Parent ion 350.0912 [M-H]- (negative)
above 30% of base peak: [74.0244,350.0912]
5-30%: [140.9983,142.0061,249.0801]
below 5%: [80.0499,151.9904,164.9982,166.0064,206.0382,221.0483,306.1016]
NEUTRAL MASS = 351.0986
FORMULA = C16H18ClN3O4
RDBE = 9
SMILES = O=C(O)CNC(=O)CN1CCC(c2nc3cc(Cl)ccc3o2)CC1
INSTRUMENT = Orbitrap ID-X
COLLISION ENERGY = stepped or merged NCE 20/30/60
